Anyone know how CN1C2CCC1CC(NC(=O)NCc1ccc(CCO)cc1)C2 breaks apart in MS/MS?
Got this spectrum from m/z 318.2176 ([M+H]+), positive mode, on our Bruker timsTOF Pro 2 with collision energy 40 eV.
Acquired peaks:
+++ (30-100%): [124.112 [C8H14N+]]
++ (5-30%): [167.118 [C9H15N2O+]	141.138 [C8H17N2+]	93.070 [C7H9+]]
+ (0-5%): [113.070 [C5H9N2O+]	109.088 [C7H11N+]	105.068 [C8H9+]	98.096 [C6H12N+]	96.080 [C6H10N+]	82.064 [C5H8N+]	67.054 [C5H7+]]
CCS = 178.1
